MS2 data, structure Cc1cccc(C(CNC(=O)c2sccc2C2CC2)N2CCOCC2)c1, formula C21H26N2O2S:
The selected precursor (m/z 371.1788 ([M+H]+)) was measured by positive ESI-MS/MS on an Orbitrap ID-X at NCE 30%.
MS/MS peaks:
- above 30% of base peak: 151.0212
- 5-30%: 105.0698 112.0757 123.0262 284.1108
- below 5%: 255.0837
